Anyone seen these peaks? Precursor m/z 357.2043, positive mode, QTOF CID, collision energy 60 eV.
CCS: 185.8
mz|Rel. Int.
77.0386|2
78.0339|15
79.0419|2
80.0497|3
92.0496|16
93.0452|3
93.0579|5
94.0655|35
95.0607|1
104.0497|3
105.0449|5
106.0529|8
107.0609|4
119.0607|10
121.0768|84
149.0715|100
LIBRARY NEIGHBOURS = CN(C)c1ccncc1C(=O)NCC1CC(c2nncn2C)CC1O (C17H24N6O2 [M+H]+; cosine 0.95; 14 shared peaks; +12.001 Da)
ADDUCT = [M+H]+
FORMULA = C18H24N6O2
FRAGMENTS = 149.0715 C8H9N2O+, 121.0768 C7H9N2+, 119.0607 C7H7N2+, 107.0609 C6H7N2+, 106.0529 C6H6N2+, 105.0449 C6H5N2+, 92.0496 C6H6N+, 78.0339 C5H4N+
SMILES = CN(C)c1ccncc1C(=O)NCC1CCC(c2nc(C3CC3)n[nH]2)O1
NAME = N-{[(2R,5S)-5-(3-cyclopropyl-1H-1,2,4-triazol-5-yl)oxolan-2-yl]methyl}-4-(dimethylamino)pyridine-3-carboxamide
